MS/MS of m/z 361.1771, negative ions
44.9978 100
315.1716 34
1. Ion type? [M+HCOO]-
2. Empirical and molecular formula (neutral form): C18H24N2O3
3. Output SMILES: CN1CCOc2ccc(NC(=O)CCC3CCCC3)cc2C1=O
4. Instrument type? Orbitrap ID-X
5. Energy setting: merged NCE 15/20/60
